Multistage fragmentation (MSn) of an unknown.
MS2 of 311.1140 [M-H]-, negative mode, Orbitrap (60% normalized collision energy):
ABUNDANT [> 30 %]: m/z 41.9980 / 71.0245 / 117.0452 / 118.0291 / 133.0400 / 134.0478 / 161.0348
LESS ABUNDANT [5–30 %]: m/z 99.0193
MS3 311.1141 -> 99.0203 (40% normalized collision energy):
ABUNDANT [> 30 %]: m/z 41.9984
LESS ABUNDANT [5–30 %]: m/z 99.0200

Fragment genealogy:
C16H15N4O3- -(C13H12N2O)-> C3H3N2O2-
Which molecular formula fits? C16H16N4O3. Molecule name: N-{2-[2-(4-methoxybenzylidene)hydrazino]-2-oxoethyl}isonicotinamide. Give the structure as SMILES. c1cnccc1C(=O)NCC(=O)NN=Cc1ccc(OC)cc1.
